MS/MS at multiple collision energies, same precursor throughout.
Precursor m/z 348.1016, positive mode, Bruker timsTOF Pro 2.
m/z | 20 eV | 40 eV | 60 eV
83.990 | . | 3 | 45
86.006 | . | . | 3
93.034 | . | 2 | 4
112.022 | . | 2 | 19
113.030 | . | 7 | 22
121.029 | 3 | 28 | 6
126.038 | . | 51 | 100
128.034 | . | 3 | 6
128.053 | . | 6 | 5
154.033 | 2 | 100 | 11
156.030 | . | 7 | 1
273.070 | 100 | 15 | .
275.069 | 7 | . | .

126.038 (C6H8NS+) becomes the base peak at high energy, while 273.070 (C14H13N2O2S+) holds that role at low energy.
1. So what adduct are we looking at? [M+H]+
2. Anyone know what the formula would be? C16H17N3O4S
3. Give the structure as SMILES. CC(C)c1ncc(C(=O)Nc2ccc(C(=O)NCC(=O)O)cc2)s1
